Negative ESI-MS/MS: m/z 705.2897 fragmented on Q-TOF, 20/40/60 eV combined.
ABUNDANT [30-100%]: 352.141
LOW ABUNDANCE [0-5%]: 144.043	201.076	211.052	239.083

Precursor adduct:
[2M-H]-
What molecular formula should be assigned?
C18H19N5O3
Notes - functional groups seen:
amide, methoxy, benzene ring, pyridine, pyrrolidine
Can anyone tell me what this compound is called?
4-[(3S,4S)-3-methoxy-4-(1-methyl-1H-1,2,3-triazol-4-yl)pyrrolidine-1-carbonyl]quinolin-2-ol
Structure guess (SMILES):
COC1CN(C(=O)c2cc(O)nc3ccccc23)CC1c1cn(C)nn1
